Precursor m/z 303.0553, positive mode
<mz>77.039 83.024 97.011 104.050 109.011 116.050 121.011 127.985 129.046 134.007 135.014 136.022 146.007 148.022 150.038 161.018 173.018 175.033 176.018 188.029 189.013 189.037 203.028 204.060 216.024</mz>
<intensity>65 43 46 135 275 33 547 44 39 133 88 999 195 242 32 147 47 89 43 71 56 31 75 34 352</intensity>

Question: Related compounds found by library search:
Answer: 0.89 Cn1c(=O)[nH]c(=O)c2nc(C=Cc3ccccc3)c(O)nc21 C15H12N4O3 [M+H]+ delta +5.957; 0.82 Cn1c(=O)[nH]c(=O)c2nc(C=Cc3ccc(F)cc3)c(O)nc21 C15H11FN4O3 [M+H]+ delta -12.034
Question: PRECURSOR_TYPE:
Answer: [M+H]+
Question: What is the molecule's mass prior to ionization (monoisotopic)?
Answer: 302.0474
Question: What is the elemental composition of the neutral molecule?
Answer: C13H10N4O3S
Question: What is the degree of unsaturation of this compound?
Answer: 11
Question: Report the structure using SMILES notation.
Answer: Cn1c(=O)[nH]c(=O)c2nc(C=Cc3cccs3)c(O)nc21
Question: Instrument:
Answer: Bruker timsTOF Pro 2
Question: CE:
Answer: 60 eV
Question: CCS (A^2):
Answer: 163.3
